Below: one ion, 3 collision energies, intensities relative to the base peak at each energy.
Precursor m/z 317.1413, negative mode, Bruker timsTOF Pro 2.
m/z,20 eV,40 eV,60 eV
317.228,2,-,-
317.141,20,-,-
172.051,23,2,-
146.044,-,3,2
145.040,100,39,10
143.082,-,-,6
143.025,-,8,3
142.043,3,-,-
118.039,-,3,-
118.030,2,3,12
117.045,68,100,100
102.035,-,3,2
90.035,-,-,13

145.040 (C8H5N2O-) rules the low-energy spectrum, and 117.045 (C7H5N2-) rules the high-energy one.
1. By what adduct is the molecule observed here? [M-H]-
2. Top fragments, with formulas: 172.051 C9H6N3O-; 145.040 C8H5N2O-; 117.045 C7H5N2-; 90.035 C6H4N-
3. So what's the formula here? C19H18N4O
4. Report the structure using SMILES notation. CC(C)c1ccc(-c2noc(CNc3ccc(C#N)cc3)n2)cc1
5. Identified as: 4-[({3-[4-(propan-2-yl)phenyl]-1,2,4-oxadiazol-5-yl}methyl)amino]benzonitrile
